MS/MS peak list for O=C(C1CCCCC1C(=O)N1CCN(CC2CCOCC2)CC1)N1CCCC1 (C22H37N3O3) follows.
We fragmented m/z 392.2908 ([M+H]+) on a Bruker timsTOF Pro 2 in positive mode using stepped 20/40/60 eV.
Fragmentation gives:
81.070 -> 4 C6H9+;
98.060 -> 19 C5H8NO+;
99.081 -> 3 C6H11O+;
109.065 -> 2 C7H9O+;
180.139 -> 10 C11H18NO+;
183.150 -> 2 C10H19N2O+;
185.165 -> 3 C10H21N2O+;
208.134 -> 100 C12H18NO2+;
321.218 -> 41 C18H29N2O3+;
392.291 -> 3 C22H38N3O3+
Collision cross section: 196.6
